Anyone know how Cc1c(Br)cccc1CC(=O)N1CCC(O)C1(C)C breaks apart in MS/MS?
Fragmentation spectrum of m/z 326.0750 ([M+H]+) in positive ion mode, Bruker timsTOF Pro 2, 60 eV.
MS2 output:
| mz | Relative |
| :-: | :-: |
| 182.981 | 100 |
| 104.063 | 38 |
| 103.055 | 21 |
| 98.097 | 3 |
| 81.071 | 4 |
| 79.056 | 5 |
| 78.047 | 7 |
| 77.040 | 8 |
CCS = 168.2
